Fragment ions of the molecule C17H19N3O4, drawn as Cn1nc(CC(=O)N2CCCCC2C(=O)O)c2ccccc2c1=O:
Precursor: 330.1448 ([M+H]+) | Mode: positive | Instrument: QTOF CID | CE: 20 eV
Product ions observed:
130.087:1.00;
330.146:1.00;
173.071:0.76;
284.140:0.45;
84.081:0.34;
312.135:0.16;
201.067:0.11
